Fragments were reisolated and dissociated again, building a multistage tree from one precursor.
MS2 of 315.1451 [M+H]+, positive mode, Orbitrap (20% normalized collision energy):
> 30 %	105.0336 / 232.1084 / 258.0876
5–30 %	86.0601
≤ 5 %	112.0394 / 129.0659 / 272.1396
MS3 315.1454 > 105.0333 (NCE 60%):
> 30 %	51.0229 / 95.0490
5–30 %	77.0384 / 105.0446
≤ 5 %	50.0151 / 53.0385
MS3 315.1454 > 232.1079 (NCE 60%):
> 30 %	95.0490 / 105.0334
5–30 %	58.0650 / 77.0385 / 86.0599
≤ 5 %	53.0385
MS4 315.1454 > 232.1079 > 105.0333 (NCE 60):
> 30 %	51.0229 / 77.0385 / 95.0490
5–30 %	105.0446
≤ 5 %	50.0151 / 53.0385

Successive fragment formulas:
C16H19N4O3+ -(C4H5NO)-> C12H14N3O2+
formula: C16H18N4O3
smiles: O=C(NC1CC1)N1CCOC(c2noc(-c3ccccc3)n2)C1
